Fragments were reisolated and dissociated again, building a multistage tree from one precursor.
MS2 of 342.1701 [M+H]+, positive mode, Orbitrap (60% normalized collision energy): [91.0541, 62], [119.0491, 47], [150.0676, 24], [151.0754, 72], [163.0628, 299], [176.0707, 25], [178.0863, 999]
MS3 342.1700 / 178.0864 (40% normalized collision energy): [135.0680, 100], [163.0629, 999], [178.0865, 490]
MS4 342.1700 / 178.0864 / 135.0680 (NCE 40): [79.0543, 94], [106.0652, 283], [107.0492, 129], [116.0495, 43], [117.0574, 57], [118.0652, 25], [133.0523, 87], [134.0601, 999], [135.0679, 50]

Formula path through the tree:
C20H24NO4+, minus C10H12O2 gives C10H12NO2+, minus C2H3O gives C8H9NO+
FORMULA	C20H23NO4
SMILES	COc1cc2c(cc1O)CCN1Cc3c(ccc(OC)c3OC)CC21
NAME	(+)-Corypalmine
